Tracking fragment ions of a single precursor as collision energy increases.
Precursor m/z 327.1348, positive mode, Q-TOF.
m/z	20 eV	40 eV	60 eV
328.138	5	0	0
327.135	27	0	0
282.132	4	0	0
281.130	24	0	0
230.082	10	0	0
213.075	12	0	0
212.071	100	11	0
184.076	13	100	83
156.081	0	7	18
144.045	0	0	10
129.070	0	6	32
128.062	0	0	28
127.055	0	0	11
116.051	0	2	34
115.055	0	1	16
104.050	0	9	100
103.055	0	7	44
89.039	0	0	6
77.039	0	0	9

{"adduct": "[M+H]+", "fragments": "281.130 C17H17N2O2+, 212.071 C13H10NO2+, 184.076 C12H10NO+, 156.081 C11H10N+, 144.045 C9H6NO+, 116.051 C8H6N+", "formula": "C18H18N2O4", "smiles": "c1(-c2ccccc2)nc(C(=O)N2CCCC2C(=O)O)c(C2CC2)o1"}
